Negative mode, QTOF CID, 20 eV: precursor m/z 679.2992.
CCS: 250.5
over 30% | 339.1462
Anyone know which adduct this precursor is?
[2M-H]-
Give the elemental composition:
C18H20N4O3
Peak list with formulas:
339.1462 C18H19N4O3-
double_bond_equivalents:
11
